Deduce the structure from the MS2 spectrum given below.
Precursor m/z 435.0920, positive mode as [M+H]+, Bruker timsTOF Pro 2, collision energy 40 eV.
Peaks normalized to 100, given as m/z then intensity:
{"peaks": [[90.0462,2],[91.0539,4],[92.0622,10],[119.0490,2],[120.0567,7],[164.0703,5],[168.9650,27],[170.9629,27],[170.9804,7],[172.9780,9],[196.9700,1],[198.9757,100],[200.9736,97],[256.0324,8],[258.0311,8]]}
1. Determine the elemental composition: C20H23BrN2O4
2. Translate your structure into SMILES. COc1ccc(Br)cc1CN(C)C(C)C(=O)Nc1ccc2c(c1)OCCO2
